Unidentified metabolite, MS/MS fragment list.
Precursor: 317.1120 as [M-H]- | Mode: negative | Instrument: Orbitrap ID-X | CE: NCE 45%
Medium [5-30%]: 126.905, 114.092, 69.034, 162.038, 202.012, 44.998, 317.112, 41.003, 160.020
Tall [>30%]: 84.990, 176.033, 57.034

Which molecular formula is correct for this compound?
C14H17F3N2O3
Give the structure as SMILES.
N1(C(=O)Nc2ccc(OC(F)(F)F)cc2)CCC(C)(O)CC1
